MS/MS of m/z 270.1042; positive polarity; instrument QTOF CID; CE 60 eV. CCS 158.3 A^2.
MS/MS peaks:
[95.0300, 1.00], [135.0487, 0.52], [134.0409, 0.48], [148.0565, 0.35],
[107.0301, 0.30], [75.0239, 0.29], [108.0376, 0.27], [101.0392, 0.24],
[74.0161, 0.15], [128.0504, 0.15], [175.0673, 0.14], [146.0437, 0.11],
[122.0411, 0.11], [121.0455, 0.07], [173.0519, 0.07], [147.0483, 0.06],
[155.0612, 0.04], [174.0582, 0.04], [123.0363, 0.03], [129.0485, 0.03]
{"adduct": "[M+H]+", "formula": "C15H12FN3O", "smiles": "O=c1ccccn1Cc1ccn(-c2cccc(F)c2)n1"}
